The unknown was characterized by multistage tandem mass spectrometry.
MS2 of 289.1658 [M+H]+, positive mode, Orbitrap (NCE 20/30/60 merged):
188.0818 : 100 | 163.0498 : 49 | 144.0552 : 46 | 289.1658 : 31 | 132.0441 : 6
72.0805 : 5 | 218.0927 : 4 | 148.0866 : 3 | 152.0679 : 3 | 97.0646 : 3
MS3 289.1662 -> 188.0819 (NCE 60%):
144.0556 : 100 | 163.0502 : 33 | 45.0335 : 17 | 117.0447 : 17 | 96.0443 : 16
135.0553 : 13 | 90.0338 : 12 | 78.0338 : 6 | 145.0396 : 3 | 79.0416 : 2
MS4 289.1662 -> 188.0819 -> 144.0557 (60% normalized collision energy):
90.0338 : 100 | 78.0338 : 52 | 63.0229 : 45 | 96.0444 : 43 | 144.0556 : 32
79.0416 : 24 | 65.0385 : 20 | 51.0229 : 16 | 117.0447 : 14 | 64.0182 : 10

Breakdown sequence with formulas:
C15H21N4O2+ -(C5H11NO)-> C10H10N3O+ -(C2H4O)-> C8H6N3+
Write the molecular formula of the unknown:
C15H20N4O2
Propose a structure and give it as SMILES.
CC1COCCN1CCNC(=O)c1cn2ccccc2n1
